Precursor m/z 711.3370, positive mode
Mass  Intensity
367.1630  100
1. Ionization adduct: [2M+Na]+
2. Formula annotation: C19H24N2O4
3. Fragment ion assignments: 367.1630 C19H24N2NaO4+
4. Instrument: Bruker timsTOF Pro 2
5. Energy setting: 40 eV
6. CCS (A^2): 267.5
